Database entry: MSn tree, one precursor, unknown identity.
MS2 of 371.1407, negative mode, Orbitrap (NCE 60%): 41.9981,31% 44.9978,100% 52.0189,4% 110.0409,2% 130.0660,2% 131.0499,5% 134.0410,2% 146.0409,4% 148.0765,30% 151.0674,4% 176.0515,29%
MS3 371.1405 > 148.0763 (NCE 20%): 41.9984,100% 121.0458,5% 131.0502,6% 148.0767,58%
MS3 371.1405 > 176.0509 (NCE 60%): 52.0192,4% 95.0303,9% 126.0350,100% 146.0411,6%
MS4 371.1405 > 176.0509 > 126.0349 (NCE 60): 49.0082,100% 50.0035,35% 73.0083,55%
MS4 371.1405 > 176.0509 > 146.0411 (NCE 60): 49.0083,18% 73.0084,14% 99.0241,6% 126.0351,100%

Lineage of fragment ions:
C20H20FN2O4- -(C11H10FNO3)-> C9H10NO-
adduct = [M+HCOO]-
formula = C19H19FN2O2
name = N-[1-(4-fluorophenyl)-5-oxopyrrolidin-3-yl]-3-phenylpropanamide
smiles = O=C(CCc1ccccc1)NC1CC(=O)N(c2ccc(F)cc2)C1
